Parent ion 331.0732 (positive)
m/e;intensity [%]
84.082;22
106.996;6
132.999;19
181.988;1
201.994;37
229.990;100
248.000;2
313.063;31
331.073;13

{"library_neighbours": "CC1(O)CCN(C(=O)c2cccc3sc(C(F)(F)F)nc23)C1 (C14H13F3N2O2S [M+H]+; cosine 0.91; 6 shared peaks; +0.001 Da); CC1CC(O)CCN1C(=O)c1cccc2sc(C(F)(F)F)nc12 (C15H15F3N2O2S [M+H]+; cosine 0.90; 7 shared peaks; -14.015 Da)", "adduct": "[M+H]+", "candidate_formulas": "C14H13F3N2O2S (+2.8 ppm), C14H8F2N6O2 (-5.3 ppm), C9H8F2N8O4 (+6.9 ppm), C11H14N4O6S (+7.6 ppm), C15H14F3O3P (+8.1 ppm); 99 CHNOPSFCl formulas within 10 ppm", "formula": "C14H13F3N2O2S", "smiles": "OCC1CCCN1C(=O)c1cccc2sc(C(F)(F)F)nc12", "name": "[(2S)-1-[2-(trifluoromethyl)-1,3-benzothiazole-4-carbonyl]pyrrolidin-2-yl]methanol", "instrument": "Bruker timsTOF Pro 2", "collision_energy": "20/40/60 eV combined", "ccs": "167.0"}
